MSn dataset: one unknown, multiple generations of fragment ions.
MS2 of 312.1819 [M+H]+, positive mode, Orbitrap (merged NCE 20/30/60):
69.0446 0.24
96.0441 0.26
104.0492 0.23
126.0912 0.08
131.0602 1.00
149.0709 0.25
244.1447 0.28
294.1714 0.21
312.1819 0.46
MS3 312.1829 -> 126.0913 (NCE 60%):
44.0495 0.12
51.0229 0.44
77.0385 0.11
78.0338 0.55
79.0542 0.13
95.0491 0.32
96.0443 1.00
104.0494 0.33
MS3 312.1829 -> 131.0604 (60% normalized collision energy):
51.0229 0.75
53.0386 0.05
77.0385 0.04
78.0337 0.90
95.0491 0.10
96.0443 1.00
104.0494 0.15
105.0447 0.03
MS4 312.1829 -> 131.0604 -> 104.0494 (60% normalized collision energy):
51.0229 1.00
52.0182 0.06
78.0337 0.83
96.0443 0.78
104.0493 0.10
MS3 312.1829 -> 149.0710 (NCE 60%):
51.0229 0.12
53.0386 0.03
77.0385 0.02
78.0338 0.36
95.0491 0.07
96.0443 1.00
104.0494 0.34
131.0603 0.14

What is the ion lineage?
C17H22N5O+ -(C10H10N4)-> C7H12NO+
C17H22N5O+ -(C9H15N3O)-> C8H7N2+ -(CHN)-> C7H6N+
C17H22N5O+ -(C9H13N3)-> C8H9N2O+
Formula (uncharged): C17H21N5O. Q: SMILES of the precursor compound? OC1CC(Cn2cccn2)CC1NCc1cc2ccccn2n1.
